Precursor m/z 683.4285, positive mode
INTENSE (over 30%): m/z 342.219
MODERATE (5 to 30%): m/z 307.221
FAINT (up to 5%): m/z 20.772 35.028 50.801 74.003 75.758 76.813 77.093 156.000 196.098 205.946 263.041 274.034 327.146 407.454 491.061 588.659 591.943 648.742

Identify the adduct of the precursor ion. [2M+H]+. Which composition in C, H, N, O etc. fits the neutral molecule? C20H27N3O2. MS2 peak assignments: 342.219 C20H28N3O2+. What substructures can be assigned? amide, benzene ring, piperidine, imidazole. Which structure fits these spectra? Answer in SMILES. CCOC1CC(C(=O)N2CCCC(Cn3cnc4ccccc43)C2)C1. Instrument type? Bruker timsTOF Pro 2. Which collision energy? 20/40/60 eV combined. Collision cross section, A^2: 248.7.
